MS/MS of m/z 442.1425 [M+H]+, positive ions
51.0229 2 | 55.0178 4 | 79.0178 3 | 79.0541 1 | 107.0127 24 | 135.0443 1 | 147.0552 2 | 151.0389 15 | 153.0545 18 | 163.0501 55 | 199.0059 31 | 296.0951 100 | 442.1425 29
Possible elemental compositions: C16H24N7O4PS (+0.9 ppm), C22H23N3O5S (-1.4 ppm), C18H26ClF2NO7 (-3.1 ppm); 116 CHNOPSFCl formulas within 5 ppm. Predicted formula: C22H23N3O5S. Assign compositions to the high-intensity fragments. 296.0951 C14H18NO4S+, 199.0059 C8H7O4S+, 107.0127 C6H3O2+. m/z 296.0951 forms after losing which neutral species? C8H6N2O. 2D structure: O=c1c2ccccc2ncn1CC1CCN(S(=O)(=O)c2ccc3c(c2)OCCO3)CC1. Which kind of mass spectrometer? Orbitrap ID-X, MSn scans merged into one pseudo-MS2. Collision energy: merged NCE 20/30/40/60.
